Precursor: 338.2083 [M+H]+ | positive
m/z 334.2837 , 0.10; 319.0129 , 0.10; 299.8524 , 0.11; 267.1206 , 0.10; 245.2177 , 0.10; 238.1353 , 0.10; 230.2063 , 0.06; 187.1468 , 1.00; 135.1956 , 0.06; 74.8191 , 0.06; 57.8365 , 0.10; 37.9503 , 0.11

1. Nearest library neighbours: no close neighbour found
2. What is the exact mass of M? 337.2002
3. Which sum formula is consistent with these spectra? C17H27N3O4
4. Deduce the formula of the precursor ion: C17H28N3O4+
5. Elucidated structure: N1(C(=O)CCOC)CCC(NC(=O)N(C)C(C)c2ccco2)CC1
6. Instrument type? Bruker timsTOF Pro 2
7. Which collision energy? 20/40/60 eV combined
8. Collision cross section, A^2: 262.7
